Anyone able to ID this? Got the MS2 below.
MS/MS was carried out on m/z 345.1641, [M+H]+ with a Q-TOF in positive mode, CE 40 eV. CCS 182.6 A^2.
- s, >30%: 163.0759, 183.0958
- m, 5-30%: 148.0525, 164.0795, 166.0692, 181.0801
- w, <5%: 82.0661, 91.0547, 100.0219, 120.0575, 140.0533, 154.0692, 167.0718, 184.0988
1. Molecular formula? C19H24N2O2S
2. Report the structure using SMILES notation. Cc1cnc(C2CCN(C(=O)c3ccc(C(C)C)cc3O)CC2)s1
